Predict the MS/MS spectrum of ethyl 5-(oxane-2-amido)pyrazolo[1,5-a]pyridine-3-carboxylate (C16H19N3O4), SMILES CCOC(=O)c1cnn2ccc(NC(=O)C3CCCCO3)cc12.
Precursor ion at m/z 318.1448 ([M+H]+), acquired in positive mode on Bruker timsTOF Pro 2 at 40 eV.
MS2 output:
318.145 / 9, 290.151 / 9, 290.114 / 26, 262.119 / 27, 244.109 / 13, 232.072 / 10, 218.129 / 6, 206.093 / 29, 204.041 / 24, 186.030 / 6, 179.058 / 16, 178.062 / 100, 161.035 / 26, 160.051 / 33, 134.072 / 41, 133.064 / 15, 107.061 / 9, 93.045 / 6, 85.065 / 21, 67.055 / 5
CCS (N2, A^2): 182.0
